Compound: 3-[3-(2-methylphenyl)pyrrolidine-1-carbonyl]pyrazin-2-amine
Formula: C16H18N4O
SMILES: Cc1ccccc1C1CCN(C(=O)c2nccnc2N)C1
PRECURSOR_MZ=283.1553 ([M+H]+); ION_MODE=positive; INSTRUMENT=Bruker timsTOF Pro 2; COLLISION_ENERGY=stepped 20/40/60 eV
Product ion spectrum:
mass_to_charge: [67.0298, 91.0549, 94.0405, 96.0563, 105.0704, 115.0546, 117.0704, 122.0354, 124.0512, 129.0701, 130.0782, 145.1015, 151.0619, 160.1126, 162.1282, 283.1560]
rel_int: [92, 46, 730, 436, 128, 51, 70, 257, 81, 51, 96, 395, 293, 116, 132, 999]
CCS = 175.3
